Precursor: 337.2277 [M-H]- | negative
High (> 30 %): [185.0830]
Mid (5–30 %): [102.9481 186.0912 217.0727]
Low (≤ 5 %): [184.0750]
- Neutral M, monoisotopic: 338.2358
- Elemental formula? C22H30N2O
- Formula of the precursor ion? C22H29N2O-
- Neutral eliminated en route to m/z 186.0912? C10H17N
- What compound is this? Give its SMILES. Cc1[nH]c2c(C)cccc2c(=O)c1CN1CC2(C)CC1CC(C)(C)C2
- MS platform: Orbitrap ID-X
- Collision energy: 60% (normalized)
